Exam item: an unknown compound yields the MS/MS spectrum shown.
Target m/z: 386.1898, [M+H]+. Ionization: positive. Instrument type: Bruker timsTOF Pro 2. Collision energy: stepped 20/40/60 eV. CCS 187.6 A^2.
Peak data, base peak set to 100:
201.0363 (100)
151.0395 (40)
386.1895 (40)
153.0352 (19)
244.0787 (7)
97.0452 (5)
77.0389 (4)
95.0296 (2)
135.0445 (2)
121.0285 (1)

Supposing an [M+H]+ ion, M works out to 386.1898 - 1.0073 = 385.1825 Da.
10 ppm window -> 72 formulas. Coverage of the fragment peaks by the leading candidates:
C12H29FN7O2PS 0.0 ppm, 99%
C11H25F2N9O2S +1.4 ppm, 99%
C18H25F2N3O4 +3.1 ppm, 100%
C14H24FN9OS +4.3 ppm, 100%
Tied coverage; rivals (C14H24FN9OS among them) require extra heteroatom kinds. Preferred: C18H25F2N3O4, +3.1 ppm, RDBE 7.
Peak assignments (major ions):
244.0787 C11H12F2NO3+, loss of C7H14N2O
201.0363 C9H7F2O3+, loss of C9H19N3O
153.0352 C8H6FO2+, loss of C10H20FN3O2
77.0389 C6H5+, loss of C12H21F2N3O4; phenyl
Q: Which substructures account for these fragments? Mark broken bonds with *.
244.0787 *CN(C)Cc1cc2c(cc1OC(F)F)OCO2
201.0363 *Cc1cc2c(cc1OC(F)F)OCO2
What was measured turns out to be CN1CCN(C(=O)CCN(C)Cc2cc3c(cc2OC(F)F)OCO3)CC1, i.e. C18H25F2N3O4.
